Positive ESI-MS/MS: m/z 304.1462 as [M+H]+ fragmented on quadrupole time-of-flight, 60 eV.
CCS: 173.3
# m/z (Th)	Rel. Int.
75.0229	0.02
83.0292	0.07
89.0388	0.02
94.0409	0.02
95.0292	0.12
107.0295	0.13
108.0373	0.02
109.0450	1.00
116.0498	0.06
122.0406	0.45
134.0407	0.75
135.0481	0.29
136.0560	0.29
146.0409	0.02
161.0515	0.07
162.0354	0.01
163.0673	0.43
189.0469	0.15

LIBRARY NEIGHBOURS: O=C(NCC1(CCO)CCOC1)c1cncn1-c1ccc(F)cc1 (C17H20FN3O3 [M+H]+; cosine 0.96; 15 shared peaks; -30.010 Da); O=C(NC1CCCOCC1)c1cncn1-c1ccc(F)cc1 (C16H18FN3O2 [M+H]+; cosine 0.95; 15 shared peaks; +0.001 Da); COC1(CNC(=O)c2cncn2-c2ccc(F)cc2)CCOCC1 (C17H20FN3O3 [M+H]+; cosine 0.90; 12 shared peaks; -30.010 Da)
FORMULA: C16H18FN3O2
SMILES: O=C(NCC1CCCOC1)c1cncn1-c1ccc(F)cc1
